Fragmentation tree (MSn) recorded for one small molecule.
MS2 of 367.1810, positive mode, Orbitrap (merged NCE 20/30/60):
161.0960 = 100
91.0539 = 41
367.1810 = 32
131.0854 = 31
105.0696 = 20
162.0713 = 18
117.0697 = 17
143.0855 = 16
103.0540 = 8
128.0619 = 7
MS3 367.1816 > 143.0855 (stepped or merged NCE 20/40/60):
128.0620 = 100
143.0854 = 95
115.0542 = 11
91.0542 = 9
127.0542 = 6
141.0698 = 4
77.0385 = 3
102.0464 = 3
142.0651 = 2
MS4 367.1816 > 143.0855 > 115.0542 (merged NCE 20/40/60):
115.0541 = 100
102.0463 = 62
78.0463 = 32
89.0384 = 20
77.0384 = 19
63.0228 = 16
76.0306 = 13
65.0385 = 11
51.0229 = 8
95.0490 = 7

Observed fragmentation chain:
C22H24FN2O2+ -(C11H13FN2O2)-> C11H11+ -(C2H4)-> C9H7+
PRECURSOR_TYPE: [M+H]+. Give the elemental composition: C22H23FN2O2. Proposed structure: O=C(NCCc1c[nH]c2ccc(F)cc12)C1(c2ccccc2)CCOCC1. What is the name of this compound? N-[2-(5-fluoro-1H-indol-3-yl)ethyl]-4-phenyltetrahydro-2H-pyran-4-carboxamide.
